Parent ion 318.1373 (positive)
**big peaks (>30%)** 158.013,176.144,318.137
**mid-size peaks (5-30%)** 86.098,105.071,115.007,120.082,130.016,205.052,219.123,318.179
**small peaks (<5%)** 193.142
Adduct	[M+H]+
Neutral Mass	317.1295
Formula	C17H20ClN3O
Precursor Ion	C17H21ClN3O+
Fragments	176.144 C12H18N+, 158.013 C5H5ClN3O+, 115.007 C4H4ClN2+
Smiles	Cc1ccccc1C(CC(C)C)NC(=O)c1ncncc1Cl
Instrument	Bruker timsTOF Pro 2
Collision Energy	20 eV
Ccs	248.9
